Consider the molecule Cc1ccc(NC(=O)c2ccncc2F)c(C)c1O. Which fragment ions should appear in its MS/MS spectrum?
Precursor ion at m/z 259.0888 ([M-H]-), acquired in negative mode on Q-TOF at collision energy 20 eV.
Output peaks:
162.056 100 C9H8NO2-
239.082 51 C14H11N2O2-
96.026 24 C5H3FN-
224.060 7 C13H8N2O2-
237.068 3
224.070 2
CCS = 159.6
